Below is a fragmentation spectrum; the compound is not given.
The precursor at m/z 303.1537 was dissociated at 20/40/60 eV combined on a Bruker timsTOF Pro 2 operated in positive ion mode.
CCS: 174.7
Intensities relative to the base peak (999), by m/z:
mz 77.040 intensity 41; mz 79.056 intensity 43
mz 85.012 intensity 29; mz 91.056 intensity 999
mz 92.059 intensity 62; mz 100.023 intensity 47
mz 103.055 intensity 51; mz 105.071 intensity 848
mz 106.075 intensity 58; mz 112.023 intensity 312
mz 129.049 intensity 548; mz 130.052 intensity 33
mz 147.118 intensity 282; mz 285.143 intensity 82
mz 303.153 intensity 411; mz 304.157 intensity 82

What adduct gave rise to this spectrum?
[M+H]+
Which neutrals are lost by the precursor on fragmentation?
H2O (water) to 285.143
Formula:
C17H22N2OS
What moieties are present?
amide; benzene ring; thiazole
Structure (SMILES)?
CCC(C)C(C(=O)NCCc1cscn1)c1ccccc1
